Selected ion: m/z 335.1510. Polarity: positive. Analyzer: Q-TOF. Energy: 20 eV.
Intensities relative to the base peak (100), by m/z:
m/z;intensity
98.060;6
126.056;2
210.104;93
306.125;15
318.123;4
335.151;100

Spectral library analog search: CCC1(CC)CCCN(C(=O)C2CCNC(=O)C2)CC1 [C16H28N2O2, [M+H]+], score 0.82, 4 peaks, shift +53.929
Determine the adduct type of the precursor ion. [M+H]+
What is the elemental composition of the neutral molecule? C19H18N4O2
Looking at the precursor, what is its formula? C19H19N4O2+
Determine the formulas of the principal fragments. 318.123 C19H16N3O2+, 306.125 C18H16N3O2+, 210.104 C13H12N3+, 98.060 C5H8NO+
Annotated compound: N-[4-(1H-indazol-1-yl)phenyl]-6-oxopiperidine-3-carboxamide
Structure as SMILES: C(=O)(Nc1ccc(-n2ncc3ccccc32)cc1)C1CCC(=O)NC1
